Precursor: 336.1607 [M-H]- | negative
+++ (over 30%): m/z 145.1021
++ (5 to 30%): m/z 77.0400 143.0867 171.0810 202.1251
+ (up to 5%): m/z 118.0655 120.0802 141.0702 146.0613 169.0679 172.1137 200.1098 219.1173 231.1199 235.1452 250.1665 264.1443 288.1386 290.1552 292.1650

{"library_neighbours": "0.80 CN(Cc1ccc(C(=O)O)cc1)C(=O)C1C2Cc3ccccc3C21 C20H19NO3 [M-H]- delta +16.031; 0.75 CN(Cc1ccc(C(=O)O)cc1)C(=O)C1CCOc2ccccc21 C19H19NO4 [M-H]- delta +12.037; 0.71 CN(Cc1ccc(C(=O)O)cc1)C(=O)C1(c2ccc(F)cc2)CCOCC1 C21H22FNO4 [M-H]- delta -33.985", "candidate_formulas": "C12H25FN5O3P (+0.2 ppm), C21H23NO3 (+0.5 ppm), C16H26F3NOS (-2.2 ppm), C18H27NO3S (-9.5 ppm); 37 CHNOPSFCl formulas within 10 ppm", "formula": "C21H23NO3", "smiles": "CN(Cc1ccc(C(=O)O)cc1)C(=O)Cc1ccc2c(c1)CCCC2", "name": "4-{[N-methyl-2-(5,6,7,8-tetrahydronaphthalen-2-yl)acetamido]methyl}benzoic acid", "instrument": "Bruker timsTOF Pro 2", "collision_energy": "40 eV", "ccs": "183.3"}
